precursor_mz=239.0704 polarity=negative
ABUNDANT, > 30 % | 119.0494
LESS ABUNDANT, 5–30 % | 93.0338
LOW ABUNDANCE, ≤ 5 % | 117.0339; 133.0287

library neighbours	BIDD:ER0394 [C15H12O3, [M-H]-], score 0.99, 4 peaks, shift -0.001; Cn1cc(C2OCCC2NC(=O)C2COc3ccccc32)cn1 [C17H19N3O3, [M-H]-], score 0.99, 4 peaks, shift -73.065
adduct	[M-H]-
neutral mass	240.0786
candidate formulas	C10H21ClS2 (+1.5 ppm), C8H9FN6O2 (+2.4 ppm), C15H12O3 (-4.0 ppm); 10 CHNOPSFCl formulas within 5 ppm
formula	C15H12O3
smiles	O=C1CC(O)(c2ccccc2)Oc2ccccc21
name	2-hydroxyflavanone
instrument	Orbitrap ID-X
collision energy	NCE 60%
